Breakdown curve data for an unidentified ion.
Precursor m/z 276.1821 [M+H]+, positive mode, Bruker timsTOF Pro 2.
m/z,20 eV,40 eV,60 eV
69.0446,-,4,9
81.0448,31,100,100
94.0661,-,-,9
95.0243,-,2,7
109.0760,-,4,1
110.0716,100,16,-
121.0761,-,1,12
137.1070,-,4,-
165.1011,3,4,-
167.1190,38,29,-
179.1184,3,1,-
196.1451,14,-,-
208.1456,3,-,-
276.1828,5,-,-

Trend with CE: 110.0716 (C5H8N3+) dominant early, 81.0448 (C4H5N2+) dominant late.
Question: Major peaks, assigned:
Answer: 196.1451 C10H18N3O+; 167.1190 C9H15N2O+; 121.0761 C7H9N2+; 110.0716 C5H8N3+; 81.0448 C4H5N2+
Question: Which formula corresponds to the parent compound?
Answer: C14H21N5O
Question: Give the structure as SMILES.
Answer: CCn1nccc1C1OCCC1CNCc1ncc[nH]1
